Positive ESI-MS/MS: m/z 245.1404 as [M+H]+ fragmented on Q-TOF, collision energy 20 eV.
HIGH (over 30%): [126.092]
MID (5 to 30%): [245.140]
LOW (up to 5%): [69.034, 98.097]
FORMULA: C13H16N4O
SMILES: c1(C#N)ccc(NC(C)CN2CCCC2=O)cn1
